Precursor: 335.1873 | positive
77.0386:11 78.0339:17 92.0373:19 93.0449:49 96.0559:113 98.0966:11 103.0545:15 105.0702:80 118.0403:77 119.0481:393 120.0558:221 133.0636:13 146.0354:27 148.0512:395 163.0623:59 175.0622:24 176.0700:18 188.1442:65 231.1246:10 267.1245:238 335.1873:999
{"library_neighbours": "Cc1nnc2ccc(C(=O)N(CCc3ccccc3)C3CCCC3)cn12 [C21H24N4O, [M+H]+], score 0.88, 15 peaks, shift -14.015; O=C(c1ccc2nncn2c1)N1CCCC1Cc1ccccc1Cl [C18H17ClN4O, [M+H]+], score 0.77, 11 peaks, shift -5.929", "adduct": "[M+H]+", "neutral_mass": "334.1794", "formula": "C20H22N4O", "smiles": "O=C(c1ccc2nncn2c1)N(CCc1ccccc1)C1CCCC1", "instrument": "Bruker timsTOF Pro 2", "collision_energy": "stepped 20/40/60 eV", "ccs": "180.0"}
